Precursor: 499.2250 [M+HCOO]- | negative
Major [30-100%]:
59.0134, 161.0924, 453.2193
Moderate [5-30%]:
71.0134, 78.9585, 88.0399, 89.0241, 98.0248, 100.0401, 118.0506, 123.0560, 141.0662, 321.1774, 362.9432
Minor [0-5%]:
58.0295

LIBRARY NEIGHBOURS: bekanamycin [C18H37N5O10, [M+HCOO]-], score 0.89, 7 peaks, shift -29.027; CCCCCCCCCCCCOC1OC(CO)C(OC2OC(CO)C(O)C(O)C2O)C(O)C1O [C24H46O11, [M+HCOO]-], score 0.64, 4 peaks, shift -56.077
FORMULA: C17H34N4O10
PRECURSOR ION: C18H35N4O12-
CLASS: Carbohydrates and carbohydrate conjugates
NP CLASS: Carbohydrates > Polyols > Amino cyclitols
GROUPS: alcohol, primary amine, glycoside
SMILES: NCC1OC(OC2C(N)CC(N)C(O)C2OC2OC(CO)C(O)C2O)C(N)C(O)C1O
NAME: ribostamycin
REPORTED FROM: Streptomyces ribosidificus, Streptomyces fradiae
INSTRUMENT: Orbitrap ID-X, MSn scans merged into one pseudo-MS2
COLLISION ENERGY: merged NCE 15/20/40/60
